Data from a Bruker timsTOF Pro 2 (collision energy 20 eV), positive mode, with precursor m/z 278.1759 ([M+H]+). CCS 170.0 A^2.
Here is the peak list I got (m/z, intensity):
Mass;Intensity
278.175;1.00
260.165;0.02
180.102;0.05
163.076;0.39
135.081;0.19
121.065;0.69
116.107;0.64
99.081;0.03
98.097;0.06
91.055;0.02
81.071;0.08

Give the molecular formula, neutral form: C16H23NO3. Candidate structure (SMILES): COc1ccccc1CCC(=O)NC1CCC(O)CC1. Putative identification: N-(4-hydroxycyclohexyl)-3-(2-methoxyphenyl)propanamide.
